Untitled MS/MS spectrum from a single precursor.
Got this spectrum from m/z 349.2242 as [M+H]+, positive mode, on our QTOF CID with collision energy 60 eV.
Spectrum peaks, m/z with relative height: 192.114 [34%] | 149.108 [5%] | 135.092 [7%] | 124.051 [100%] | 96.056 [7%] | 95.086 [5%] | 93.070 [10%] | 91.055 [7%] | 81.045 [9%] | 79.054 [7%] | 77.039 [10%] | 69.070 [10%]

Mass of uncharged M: 348.2161
Precursor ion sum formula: C18H29N4O3+
What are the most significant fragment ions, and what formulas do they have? 192.114 C10H14N3O+; 135.092 C8H11N2+; 124.051 C5H6N3O+; 93.070 C7H9+; 91.055 C7H7+; 81.045 C4H5N2+; 77.039 C6H5+; 69.070 C5H9+
Determine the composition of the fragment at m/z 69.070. C5H9+
Interpret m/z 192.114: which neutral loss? C8H15NO2
Anyone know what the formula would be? C18H28N4O3
From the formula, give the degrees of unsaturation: 7
Substructure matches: alcohol; urea; pyrazole
Molecular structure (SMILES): Cn1cc(NC(=O)NCC2CC3CC2C(O)C3O)c(C2CCCC2)n1
